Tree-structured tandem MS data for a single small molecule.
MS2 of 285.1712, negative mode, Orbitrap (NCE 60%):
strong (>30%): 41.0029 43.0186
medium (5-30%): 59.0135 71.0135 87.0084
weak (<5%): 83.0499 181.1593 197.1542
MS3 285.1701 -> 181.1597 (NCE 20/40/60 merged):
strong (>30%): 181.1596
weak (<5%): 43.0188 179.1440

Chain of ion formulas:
C15H25O5- -(C3H4O4)-> C12H21O-
adduct: [M-H]-
formula: C15H26O5
smiles: CCCCCC=CCCCC(C(=O)O)C(O)CC(=O)O
name: 2-dec-4-enyl-3-hydroxypentanedioic acid
